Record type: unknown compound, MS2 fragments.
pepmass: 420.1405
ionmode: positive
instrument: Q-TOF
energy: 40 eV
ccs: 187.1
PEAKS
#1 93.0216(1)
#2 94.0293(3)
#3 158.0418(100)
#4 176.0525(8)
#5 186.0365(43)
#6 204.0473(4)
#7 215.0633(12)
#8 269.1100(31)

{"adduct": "[M+H]+", "formula": "C17H23F2N3O5S", "groups": "amide, sulfonamide, pyridine, piperidine, morpholine", "smiles": "O=C(c1cccc(OCC(F)F)n1)N1CCCC(S(=O)(=O)N2CCOCC2)C1", "name": "4-({1-[6-(2,2-difluoroethoxy)pyridine-2-carbonyl]piperidin-3-yl}sulfonyl)morpholine"}
